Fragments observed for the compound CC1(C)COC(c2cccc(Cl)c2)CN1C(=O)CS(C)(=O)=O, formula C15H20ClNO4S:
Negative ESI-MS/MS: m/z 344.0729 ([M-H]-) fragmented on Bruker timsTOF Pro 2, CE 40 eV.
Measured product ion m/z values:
- 77.977;3
- 93.002;30
- 118.980;15
- 152.027;5
- 153.011;100
